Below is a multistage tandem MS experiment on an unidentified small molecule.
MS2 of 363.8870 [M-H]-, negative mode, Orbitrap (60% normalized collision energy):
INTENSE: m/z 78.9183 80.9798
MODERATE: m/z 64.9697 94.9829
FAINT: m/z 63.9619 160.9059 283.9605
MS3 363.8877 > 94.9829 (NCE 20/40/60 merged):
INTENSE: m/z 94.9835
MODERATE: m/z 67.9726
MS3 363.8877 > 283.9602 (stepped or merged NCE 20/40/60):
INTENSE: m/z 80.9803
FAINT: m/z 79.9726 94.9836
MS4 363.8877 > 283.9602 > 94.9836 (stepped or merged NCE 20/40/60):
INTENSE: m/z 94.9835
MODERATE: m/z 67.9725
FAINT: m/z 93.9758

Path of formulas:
C11H8BrClNO2S2- -(BrH)-> C11H7ClNO2S2-
Provide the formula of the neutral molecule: C11H9BrClNO2S2. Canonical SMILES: O=S(=O)(NCc1ccc(Cl)cc1)c1ccc(Br)s1.
